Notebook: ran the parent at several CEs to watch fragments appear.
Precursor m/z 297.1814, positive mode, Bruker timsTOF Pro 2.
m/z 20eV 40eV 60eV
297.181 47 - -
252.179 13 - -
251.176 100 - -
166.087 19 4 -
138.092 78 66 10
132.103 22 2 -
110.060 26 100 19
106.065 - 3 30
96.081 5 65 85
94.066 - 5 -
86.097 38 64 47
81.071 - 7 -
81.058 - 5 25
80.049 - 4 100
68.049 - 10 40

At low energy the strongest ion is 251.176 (C14H23N2O2+), but at high energy 80.049 (C5H6N+) outgrows it.
1. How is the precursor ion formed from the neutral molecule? [M+H]+
2. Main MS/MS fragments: 251.176 C14H23N2O2+, 166.087 C9H12NO2+, 138.092 C8H12NO+, 132.103 C6H14NO2+, 110.060 C6H8NO+, 106.065 C7H8N+, 96.081 C6H10N+, 86.097 C5H12N+
3. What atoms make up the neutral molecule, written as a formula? C15H24N2O4
4. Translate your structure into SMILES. CCC(C)C(NC(=O)C(C)Cc1c(C)noc1C)C(=O)O
